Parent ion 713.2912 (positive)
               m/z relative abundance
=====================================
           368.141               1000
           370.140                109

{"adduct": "[2M+Na]+", "formula": "C18H23N3O2S", "precursor_ion": "C36H46N6NaO4S2+", "rdbe": "9", "instrument": "Bruker timsTOF Pro 2", "collision_energy": "40 eV", "ccs": "260.0"}
